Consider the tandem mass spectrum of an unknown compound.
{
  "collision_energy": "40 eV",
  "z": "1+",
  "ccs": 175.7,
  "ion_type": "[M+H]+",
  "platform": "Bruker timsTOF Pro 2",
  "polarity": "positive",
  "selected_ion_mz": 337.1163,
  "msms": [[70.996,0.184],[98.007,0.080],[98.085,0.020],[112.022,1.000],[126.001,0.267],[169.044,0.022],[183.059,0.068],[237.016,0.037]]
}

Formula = C15H20N4OS2
Groups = amide; tertiary amine; thiazole
Smiles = Cc1nc(CN2CCCN(C(=O)c3cnc(C)s3)CC2)cs1
